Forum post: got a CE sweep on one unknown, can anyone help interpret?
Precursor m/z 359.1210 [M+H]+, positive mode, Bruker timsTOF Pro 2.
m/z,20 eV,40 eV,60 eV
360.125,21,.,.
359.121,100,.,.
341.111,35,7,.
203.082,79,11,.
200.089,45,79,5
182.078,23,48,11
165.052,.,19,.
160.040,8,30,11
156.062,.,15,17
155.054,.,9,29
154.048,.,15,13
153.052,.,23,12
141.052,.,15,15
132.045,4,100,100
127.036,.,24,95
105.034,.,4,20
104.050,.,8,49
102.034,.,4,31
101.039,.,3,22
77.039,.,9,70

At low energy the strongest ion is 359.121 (C19H17F2N2O3+), but at high energy 132.045 (C8H6NO+) outgrows it.
{"fragments": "341.111 C19H15F2N2O2+; 200.089 C10H12F2NO+; 182.078 C10H10F2N+; 165.052 C10H7F2+; 156.062 C8H8F2N+; 155.054 C8H7F2N+; 154.048 C8H6F2N+; 153.052 C9H7F2+", "formula": "C19H16F2N2O3", "smiles": "O=C(Cc1noc2ccccc12)N1CCOC(c2ccc(F)cc2F)C1"}
